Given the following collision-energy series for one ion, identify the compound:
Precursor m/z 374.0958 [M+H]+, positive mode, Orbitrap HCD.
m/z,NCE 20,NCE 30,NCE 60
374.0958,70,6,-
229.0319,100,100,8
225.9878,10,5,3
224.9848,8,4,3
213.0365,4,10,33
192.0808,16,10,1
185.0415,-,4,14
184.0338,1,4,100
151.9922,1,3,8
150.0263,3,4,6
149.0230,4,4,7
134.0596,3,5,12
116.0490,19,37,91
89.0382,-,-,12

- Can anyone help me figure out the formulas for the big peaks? 229.0319 C13H9O2S+, 192.0808 C14H10N+, 116.0490 C8H6N+, 89.0382 C7H5+
- Suggest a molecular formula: C21H15N3O2S
- What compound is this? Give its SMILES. N#Cc1ccccc1CN1N=C(c2ccccc2)c2ccccc2S1(=O)=O
